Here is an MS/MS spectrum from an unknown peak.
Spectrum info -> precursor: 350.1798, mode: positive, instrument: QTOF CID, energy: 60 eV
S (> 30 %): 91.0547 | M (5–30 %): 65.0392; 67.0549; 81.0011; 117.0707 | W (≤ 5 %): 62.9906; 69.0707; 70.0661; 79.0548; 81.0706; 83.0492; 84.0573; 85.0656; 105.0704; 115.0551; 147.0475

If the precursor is [M+H]+, then M = 350.1798 - 1.0073 = 349.1725 Da.
Formula: C19H27NO3S, +3.9 ppm, RDBE 7 (one of 35 candidates at 10 ppm).
Interpretation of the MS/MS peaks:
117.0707 C9H9+, loss of C10H19NO3S
115.0551 C9H7+, loss of C10H21NO3S
91.0547 C7H7+, loss of C12H21NO3S; benzyl/tropylium
81.0706 C6H9+, loss of C13H19NO3S
81.0011 CH5O2S+, loss of C18H23NO
67.0549 C5H7+, loss of C14H21NO3S
65.0392 C5H5+, loss of C14H23NO3S
Product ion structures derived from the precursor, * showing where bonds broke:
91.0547 *Cc1ccccc1
81.0706 *CC1(C*)CCC1
81.0011 *S(C)(=O)=O
Taken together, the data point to CS(=O)(=O)CC1(CC(=O)NCC2(Cc3ccccc3)CCC2)CC1 (C19H27NO3S).
